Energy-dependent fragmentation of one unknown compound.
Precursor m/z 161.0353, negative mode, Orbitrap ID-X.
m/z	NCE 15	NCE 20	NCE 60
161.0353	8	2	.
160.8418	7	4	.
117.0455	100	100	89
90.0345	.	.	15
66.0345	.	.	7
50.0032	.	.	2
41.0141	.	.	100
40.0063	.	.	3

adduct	[M-H]-
fragments	117.0455 C7H5N2-
formula	C8H6N2O2
smiles	O=C(O)c1n[nH]c2ccccc12
name	Indazole-3-carboxylic acid
